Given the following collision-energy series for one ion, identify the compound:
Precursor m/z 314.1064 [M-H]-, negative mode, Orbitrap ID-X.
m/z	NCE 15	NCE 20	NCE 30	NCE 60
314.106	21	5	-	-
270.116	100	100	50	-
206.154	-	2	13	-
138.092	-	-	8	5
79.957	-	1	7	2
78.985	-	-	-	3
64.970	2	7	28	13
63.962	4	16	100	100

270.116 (C13H20NO3S-) is most intense at low collision energy but is overtaken by 63.962 (O2S-) at high collision energy.
Which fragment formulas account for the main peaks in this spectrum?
270.116 C13H20NO3S-; 206.154 C13H20NO-; 64.970 HO2S-; 63.962 O2S-
Based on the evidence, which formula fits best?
C14H21NO5S
Structure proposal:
O=C(O)C1(C(=O)NCC2CCS(=O)(=O)C2)CC2(CCC2)C1
